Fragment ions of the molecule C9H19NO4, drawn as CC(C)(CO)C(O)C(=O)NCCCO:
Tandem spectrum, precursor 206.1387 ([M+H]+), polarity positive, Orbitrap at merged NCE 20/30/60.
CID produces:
<peak_list>
  <pt x="76.076" I="100" assignment="C3H10NO+"/>
  <pt x="206.139" I="51" assignment="C9H20NO4+"/>
  <pt x="188.128" I="33" assignment="C9H18NO3+"/>
  <pt x="58.065" I="31" assignment="C3H8N+"/>
  <pt x="102.055" I="25" assignment="C4H8NO2+"/>
  <pt x="56.013" I="19" assignment="C2H2NO+"/>
  <pt x="170.118" I="17" assignment="C9H16NO2+"/>
  <pt x="74.023" I="16" assignment="C2H4NO2+"/>
  <pt x="67.054" I="13" assignment="C5H7+"/>
  <pt x="43.018" I="13" assignment="C2H3O+"/>
  <pt x="85.065" I="8" assignment="C5H9O+"/>
  <pt x="95.049" I="8" assignment="C6H7O+"/>
  <pt x="41.038" I="8" assignment="C3H5+"/>
  <pt x="59.049" I="6" assignment="C3H7O+"/>
  <pt x="57.070" I="6" assignment="C4H9+"/>
  <pt x="69.070" I="6" assignment="C5H9+"/>
</peak_list>
